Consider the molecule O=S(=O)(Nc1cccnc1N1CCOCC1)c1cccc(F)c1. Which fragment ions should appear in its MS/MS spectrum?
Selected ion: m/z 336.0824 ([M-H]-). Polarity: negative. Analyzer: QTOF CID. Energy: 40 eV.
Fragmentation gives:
95.0302 33
111.0249 11
118.0408 17
132.0563 20
158.9921 100
178.0988 17
306.0712 17
336.0817 85
Collision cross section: 171.8
